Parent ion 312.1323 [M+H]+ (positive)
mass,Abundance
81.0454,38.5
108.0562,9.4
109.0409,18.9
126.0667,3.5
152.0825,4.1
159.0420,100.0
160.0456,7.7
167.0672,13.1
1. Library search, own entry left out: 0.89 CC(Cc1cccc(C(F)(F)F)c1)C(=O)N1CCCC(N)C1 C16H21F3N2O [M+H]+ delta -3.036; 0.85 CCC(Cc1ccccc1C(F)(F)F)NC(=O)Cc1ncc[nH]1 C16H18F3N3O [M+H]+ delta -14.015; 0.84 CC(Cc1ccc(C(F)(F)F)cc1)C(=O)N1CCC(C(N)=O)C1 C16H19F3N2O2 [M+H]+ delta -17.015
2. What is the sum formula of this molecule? C15H16F3N3O
3. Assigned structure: CC(Cc1ccc(C(F)(F)F)cc1)NC(=O)Cc1ncc[nH]1
4. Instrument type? Bruker timsTOF Pro 2
5. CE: 40 eV
6. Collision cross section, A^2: 164.5
